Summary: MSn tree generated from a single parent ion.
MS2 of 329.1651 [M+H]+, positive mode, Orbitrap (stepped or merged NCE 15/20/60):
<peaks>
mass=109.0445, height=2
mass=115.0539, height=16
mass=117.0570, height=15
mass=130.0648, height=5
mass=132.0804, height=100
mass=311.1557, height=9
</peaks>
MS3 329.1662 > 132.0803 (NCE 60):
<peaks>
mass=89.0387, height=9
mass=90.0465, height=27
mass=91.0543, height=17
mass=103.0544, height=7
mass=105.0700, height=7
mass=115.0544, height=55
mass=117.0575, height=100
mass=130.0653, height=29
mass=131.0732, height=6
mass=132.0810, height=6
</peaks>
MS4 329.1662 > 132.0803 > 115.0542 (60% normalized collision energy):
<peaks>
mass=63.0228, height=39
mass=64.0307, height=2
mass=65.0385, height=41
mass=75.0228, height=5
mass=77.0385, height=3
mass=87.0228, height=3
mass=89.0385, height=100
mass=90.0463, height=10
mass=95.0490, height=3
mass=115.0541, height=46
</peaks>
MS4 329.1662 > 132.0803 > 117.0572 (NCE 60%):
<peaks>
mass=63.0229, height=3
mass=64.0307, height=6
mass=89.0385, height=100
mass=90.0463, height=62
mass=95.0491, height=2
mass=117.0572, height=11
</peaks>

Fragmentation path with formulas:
C19H22FN2O2+ -(C10H12FNO2)-> C9H10N+ -(H3N)-> C9H7+
C19H22FN2O2+ -(C10H12FNO2)-> C9H10N+ -(CH3)-> C8H7N+
{"formula": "C19H21FN2O2", "smiles": "CC(Cc1ccccc1F)NC(=O)NC1Cc2ccccc2C1O"}
